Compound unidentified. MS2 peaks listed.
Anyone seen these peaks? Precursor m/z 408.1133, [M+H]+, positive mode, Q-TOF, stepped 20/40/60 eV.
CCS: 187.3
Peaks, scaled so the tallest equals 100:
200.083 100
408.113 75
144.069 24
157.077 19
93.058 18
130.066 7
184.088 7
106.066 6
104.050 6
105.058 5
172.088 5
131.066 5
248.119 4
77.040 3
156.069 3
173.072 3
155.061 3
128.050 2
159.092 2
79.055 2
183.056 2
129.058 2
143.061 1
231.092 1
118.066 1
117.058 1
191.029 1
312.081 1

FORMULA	C20H17N5O3S
SMILES	Cc1cc(Oc2ncccn2)ccc1NS(=O)(=O)c1cnn(-c2ccccc2)c1
